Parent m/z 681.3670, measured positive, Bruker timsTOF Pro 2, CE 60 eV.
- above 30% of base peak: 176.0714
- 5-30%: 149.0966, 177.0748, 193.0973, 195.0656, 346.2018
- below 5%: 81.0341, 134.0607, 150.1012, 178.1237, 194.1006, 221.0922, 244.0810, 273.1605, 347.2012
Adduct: [2M+H]+
Neutral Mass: 340.1787
Formula: C20H24N2O3
Precursor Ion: C40H49N4O6+
Fragments: 193.0973 C10H13N2O2+, 176.0714 C10H10NO2+, 149.0966 C10H13O+
Name: N-({4-[2-(furan-2-yl)-4-methylpiperidine-1-carbonyl]phenyl}methyl)acetamide
Smiles: CC(=O)NCc1ccc(C(=O)N2CCC(C)CC2c2ccco2)cc1
